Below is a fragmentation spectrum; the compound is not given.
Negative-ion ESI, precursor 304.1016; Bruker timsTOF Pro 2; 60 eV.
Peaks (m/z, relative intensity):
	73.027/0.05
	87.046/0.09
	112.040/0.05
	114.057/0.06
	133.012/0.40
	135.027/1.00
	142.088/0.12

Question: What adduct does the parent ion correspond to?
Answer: [M-H]-
Question: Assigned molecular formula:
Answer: C16H19NO3S
Question: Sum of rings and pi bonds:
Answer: 8
Question: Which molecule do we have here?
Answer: 3-[N-cyclopropyl-1-(2,3-dihydro-1-benzothiophen-3-yl)formamido]-2-methylpropanoic acid
Question: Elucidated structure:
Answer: CC(CN(C(=O)C1CSc2ccccc21)C1CC1)C(=O)O
